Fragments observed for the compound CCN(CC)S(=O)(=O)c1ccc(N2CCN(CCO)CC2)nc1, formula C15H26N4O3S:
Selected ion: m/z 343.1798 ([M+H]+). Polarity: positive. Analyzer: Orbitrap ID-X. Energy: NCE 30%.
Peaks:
below 5%: 72.081 [C4H10N+] / 114.091 [C6H12NO+]. 5-30%: 88.076 [C4H10NO+] / 121.076 [C7H9N2+] / 137.071 / 185.038 [C7H9N2O2S+] / 270.091 [C11H16N3O3S+] / 282.127 [C13H20N3O2S+] / 343.180 [C15H27N4O3S+]. above 30% of base peak: 206.129 [C11H16N3O+] / 256.111 [C11H18N3O2S+].
